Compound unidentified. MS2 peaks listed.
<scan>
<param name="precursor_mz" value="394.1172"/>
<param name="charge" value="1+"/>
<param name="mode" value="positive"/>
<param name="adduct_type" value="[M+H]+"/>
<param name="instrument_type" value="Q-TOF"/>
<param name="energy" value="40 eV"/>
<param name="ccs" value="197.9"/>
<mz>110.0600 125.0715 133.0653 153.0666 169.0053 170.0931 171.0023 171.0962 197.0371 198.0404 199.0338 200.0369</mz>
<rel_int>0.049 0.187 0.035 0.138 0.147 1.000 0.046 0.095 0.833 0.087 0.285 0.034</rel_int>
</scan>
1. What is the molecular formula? C18H20ClN3O5
2. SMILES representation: O=C1NC(=O)C2(CCN(C(=O)Cc3cc(Cl)c4c(c3)OCCCO4)CC2)N1
3. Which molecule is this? 8-[2-(9-chloro-3,4-dihydro-2H-1,5-benzodioxepin-7-yl)acetyl]-1,3,8-triazaspiro[4.5]decane-2,4-dione
